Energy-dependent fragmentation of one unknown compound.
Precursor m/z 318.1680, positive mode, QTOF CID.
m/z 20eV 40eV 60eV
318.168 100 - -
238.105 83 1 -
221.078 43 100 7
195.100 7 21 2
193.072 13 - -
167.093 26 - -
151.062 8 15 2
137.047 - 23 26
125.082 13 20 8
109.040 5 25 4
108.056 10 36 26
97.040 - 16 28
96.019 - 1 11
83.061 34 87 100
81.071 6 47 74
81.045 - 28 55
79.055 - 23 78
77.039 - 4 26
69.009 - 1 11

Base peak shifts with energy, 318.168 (C14H20N7O2+) first, then 83.061 (C4H7N2+) at the top of the ramp.
1. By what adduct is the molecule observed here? [M+H]+
2. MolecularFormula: C14H19N7O2
3. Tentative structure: Cc1c(NC(=O)NC2CC=CCC2)nnn1Cc1noc(C)n1
